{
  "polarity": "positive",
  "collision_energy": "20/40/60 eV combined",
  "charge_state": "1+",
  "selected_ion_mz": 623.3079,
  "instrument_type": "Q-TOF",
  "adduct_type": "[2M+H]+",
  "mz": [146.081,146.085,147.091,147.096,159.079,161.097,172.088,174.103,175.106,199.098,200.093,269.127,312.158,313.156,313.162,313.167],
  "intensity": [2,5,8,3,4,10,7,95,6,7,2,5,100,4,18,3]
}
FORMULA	C15H17N7O
PRECURSOR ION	C30H35N14O2+
FRAGMENTS	312.158 C15H18N7O+; 174.103 C10H12N3+; 172.088 C10H10N3+
SMILES	Cc1ccc(NCc2noc(C3CC3)n2)cc1-n1nnnc1C
NAME	N-[(5-cyclopropyl-1,2,4-oxadiazol-3-yl)methyl]-4-methyl-3-(5-methyl-1H-1,2,3,4-tetrazol-1-yl)aniline
